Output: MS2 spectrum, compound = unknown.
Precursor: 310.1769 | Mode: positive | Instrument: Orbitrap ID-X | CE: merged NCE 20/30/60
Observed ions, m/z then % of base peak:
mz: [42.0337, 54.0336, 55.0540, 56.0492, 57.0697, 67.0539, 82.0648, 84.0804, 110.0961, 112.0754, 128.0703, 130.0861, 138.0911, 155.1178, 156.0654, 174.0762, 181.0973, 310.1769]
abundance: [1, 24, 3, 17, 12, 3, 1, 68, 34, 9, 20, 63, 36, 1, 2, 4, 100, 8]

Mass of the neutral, [M+H]+ basis: 310.1769 - 1.0073 = 309.1696 Da
5 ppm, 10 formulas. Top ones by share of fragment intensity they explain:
C12H24FN3O5 -1.2 ppm, 66%
C15H23N3O4 +2.5 ppm, 100%
C13H28NO5P -2.9 ppm, 65%
Given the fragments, C15H23N3O4 is the most plausible formula (+2.5 ppm; RDBE 6).
Main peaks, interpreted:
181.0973 C9H13N2O2+, loss of C6H11NO2
138.0911 C8H12NO+, loss of C7H12N2O3
130.0861 C6H12NO2+, loss of C9H12N2O2
110.0961 C7H12N+, loss of C8H12N2O4
84.0804 C5H10N+, loss of C10H14N2O4; tetrahydropyridinium (piperidine type)
For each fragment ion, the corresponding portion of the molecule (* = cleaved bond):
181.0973 *C(=O)NCc1nc(C(C)(C)C)co1
138.0911 *Cc1nc(C(C)(C)C)co1
130.0861 *N1CCCC(C(=O)O)C1
84.0804 *C1CCCN(*)C1
Match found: C15H23N3O4 / CC(C)(C)c1coc(CNC(=O)N2CCCC(C(=O)O)C2)n1
